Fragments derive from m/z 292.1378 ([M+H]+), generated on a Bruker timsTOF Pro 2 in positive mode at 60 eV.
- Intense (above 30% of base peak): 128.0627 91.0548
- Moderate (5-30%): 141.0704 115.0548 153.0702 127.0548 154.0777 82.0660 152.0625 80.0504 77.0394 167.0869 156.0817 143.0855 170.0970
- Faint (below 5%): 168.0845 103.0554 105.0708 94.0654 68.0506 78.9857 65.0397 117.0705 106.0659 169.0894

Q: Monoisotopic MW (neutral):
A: 291.1293
Q: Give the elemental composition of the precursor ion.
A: C16H22NO2S+
Q: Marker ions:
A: 77.0394 = phenyl
Q: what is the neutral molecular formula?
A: C16H21NO2S
Q: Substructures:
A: sulfone; tertiary amine; benzene ring; pyrrolidine
Q: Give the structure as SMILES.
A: CS(=O)(=O)CCN1C2C=C(c3ccccc3)CC1CC2
Q: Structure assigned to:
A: 8-(2-methanesulfonylethyl)-3-phenyl-8-azabicyclo[3.2.1]oct-2-ene
